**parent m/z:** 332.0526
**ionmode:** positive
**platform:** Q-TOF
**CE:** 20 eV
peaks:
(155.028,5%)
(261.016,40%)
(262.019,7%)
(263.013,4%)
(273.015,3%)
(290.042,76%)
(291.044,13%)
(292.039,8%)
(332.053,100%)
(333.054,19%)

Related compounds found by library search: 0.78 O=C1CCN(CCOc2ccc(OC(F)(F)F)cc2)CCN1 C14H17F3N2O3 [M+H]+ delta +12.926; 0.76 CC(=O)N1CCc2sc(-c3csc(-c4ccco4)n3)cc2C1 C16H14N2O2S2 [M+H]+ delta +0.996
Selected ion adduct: [M+H]+
Which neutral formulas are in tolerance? C11H10FN3O8 (+0.4 ppm), C15H13N3O2S2 (+1.2 ppm), C12H12ClF2N5S (-5.1 ppm), C13H10N5O4P (-5.2 ppm), C9H13ClF3N5OS (-8.5 ppm); 91 CHNOPSFCl formulas within 10 ppm
Predicted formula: C15H13N3O2S2
Top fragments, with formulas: 290.042 C13H12N3OS2+, 273.015 C13H9N2OS2+, 261.016 C12H9N2OS2+
Top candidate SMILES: CC(=O)N1CCc2sc(-c3csc(-c4cocn4)n3)cc2C1
